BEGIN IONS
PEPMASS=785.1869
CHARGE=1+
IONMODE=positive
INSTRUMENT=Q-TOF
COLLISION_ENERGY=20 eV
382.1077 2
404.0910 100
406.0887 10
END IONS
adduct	[2M+Na]+
formula	C16H19N3O6S
